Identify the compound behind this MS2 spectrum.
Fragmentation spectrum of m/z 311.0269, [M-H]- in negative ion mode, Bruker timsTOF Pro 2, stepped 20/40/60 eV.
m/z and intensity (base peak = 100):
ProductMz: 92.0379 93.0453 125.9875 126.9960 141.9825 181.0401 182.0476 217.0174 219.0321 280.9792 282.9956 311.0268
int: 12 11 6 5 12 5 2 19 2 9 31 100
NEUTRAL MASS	312.0335
PRECURSOR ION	C13H12ClN2O3S-
FRAGMENTS	282.9956 C11H8ClN2O3S-, 280.9792 C11H6ClN2O3S-, 126.9960 C6H4ClO-, 125.9875 C6H3ClO-, 93.0453 C5H5N2-, 92.0379 C5H4N2-
NEUTRAL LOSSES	C2H4 (ethylene) to 282.9956
FORMULA	C13H13ClN2O3S
RDBE	8
GROUPS	aniline nitrogen; sulfonamide; benzene ring; pyridine; aryl chloride
NAME	5-chloro-2-ethoxy-N-(pyridin-4-yl)benzene-1-sulfonamide
SMILES	CCOc1ccc(Cl)cc1S(=O)(=O)Nc1ccncc1
